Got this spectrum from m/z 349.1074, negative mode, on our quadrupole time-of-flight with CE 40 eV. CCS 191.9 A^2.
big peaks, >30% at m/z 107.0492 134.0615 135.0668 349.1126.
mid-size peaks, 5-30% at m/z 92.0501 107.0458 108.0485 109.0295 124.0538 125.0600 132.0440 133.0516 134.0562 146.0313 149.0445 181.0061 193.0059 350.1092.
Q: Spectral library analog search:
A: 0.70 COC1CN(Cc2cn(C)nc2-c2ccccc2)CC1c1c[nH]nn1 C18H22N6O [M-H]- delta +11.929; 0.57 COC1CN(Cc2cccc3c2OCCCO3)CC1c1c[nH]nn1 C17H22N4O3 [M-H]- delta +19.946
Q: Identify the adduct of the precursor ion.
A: [M-H]-
Q: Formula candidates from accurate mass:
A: C16H19ClN4O3 (+0.3 ppm), C9H18F4N6O2S (-0.4 ppm), C22H19FOS (+1.7 ppm), C11H19ClF4N4O2 (+4.0 ppm); 99 CHNOPSFCl formulas within 10 ppm
Q: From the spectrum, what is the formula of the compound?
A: C16H19ClN4O3
Q: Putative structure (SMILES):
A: COC1CN(Cc2cc(Cl)c3c(c2)OCCO3)CC1c1c[nH]nn1
Q: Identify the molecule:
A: 4-[(3S,4S)-1-[(8-chloro-2,3-dihydro-1,4-benzodioxin-6-yl)methyl]-4-methoxypyrrolidin-3-yl]-1H-1,2,3-triazole
